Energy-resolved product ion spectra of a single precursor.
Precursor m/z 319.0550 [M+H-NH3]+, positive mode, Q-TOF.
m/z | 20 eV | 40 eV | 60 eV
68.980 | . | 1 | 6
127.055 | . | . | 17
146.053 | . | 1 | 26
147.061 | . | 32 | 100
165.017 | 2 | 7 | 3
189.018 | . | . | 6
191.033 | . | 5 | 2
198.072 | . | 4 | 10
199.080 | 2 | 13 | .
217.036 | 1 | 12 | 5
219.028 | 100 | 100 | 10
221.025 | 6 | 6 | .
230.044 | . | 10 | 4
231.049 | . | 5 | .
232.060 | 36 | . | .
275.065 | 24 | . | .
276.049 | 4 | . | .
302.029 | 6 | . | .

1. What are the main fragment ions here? 275.065 C14H12FN2OS+, 232.060 C13H11FNS+, 219.028 C12H8FOS+, 217.036 C12H8FNS+
2. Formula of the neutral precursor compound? C15H14FN3O3S
3. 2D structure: c1(-c2ccc(F)cc2)sc(C(=O)NC(C(N)=O)C(N)=O)cc1C
